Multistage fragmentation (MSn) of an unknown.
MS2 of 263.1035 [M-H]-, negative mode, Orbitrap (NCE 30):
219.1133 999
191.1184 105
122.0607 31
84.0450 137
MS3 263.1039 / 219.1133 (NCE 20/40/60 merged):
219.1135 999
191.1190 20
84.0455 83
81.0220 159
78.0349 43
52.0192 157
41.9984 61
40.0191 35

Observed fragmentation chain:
C13H15N2O4-, minus CO2 gives C12H15N2O2-
{"formula": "C13H16N2O4", "smiles": "O=C(O)c1ncoc1C1CCCN(C(=O)C2CC2)C1"}
